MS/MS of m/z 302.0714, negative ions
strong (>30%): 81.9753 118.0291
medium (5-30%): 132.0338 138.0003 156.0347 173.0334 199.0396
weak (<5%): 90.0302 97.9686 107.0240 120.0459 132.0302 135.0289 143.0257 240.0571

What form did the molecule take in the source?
[M-H]-
Possible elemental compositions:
C9H18FNO7S (-0.4 ppm), C13H13N5O2S (-1.1 ppm), C12H17NO6S (+3.4 ppm), C10H20ClFNO4P (-5.2 ppm), C13H10FN5O3 (+6.3 ppm); 47 CHNOPSFCl formulas within 10 ppm
Neutral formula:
C13H13N5O2S
Fragment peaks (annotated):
156.0347 C4H6N5S-, 143.0257 C8H3N2O-
Structural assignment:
COc1ccc(-c2noc(-c3c(SC)n[nH]c3N)n2)cc1
Instrument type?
Bruker timsTOF Pro 2
Which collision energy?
60 eV
CCS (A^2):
187.1
